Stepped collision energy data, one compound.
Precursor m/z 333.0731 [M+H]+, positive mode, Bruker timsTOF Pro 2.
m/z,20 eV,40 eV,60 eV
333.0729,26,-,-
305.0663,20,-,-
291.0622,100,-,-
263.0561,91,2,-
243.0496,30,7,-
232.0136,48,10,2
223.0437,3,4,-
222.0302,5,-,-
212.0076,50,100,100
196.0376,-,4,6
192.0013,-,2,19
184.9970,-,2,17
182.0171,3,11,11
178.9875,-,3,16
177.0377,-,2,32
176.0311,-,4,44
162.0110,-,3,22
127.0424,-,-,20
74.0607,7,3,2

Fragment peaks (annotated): 291.0622 C11H11ClF3N4+, 178.9875 C7H3ClF3+
State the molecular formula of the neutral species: C13H12ClF3N4O
Tentative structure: CC(=O)N(C)Cc1cn(-c2ccc(Cl)cc2C(F)(F)F)nn1
